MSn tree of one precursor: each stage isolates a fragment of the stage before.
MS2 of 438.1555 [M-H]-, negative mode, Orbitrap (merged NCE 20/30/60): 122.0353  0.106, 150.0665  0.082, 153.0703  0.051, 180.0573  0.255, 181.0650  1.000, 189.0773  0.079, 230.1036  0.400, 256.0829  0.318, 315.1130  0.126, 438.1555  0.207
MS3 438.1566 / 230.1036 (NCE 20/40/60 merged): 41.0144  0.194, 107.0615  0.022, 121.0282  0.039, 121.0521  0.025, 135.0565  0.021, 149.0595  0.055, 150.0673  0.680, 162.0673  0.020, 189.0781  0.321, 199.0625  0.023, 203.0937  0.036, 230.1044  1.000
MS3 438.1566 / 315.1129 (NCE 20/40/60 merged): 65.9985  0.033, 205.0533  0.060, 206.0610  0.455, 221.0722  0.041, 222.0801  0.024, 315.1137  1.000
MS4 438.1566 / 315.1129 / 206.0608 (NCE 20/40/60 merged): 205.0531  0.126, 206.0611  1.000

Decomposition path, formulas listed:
C25H20N5O3-, minus C14H8O2 gives C11H12N5O-
Formula: C25H21N5O3
Smiles: Cc1cc(NC(=O)C2c3ccccc3Oc3ccccc32)n(-c2nc(=O)c3c([nH]2)CCC3)n1
